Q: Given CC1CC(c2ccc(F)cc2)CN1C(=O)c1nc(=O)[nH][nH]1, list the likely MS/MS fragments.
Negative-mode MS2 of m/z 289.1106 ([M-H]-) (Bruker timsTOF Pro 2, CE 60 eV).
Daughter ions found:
**over 30%** 81.994,84.020 [C2H2N3O-],95.030 [C6H4F-],126.034,134.039,146.040,160.057 [C10H7FN-]
**5 to 30%** 119.030
CCS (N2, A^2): 173.1
